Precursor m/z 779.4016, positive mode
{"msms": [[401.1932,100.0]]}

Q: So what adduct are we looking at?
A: [2M+Na]+
Q: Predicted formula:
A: C22H26N4O2
Q: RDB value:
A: 12
Q: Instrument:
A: Bruker timsTOF Pro 2
Q: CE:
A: 60 eV
Q: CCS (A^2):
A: 268.9
